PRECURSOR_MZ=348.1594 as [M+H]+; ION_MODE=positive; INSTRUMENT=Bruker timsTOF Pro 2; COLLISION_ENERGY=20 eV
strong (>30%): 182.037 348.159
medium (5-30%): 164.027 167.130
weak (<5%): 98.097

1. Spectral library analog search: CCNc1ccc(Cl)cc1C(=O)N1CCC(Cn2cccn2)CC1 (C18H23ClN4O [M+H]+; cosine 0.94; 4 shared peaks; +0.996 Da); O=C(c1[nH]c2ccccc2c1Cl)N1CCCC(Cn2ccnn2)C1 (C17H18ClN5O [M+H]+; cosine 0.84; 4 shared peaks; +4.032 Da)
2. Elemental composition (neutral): C17H22ClN5O
3. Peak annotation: 182.037 C9H9ClNO+; 167.130 C8H15N4+; 164.027 C9H7ClN+
4. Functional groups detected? amide, aniline nitrogen, benzene ring, piperidine, aryl chloride
5. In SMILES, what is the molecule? n1nccn1CC1CCN(C(=O)c2cc(Cl)ccc2NCC)CC1
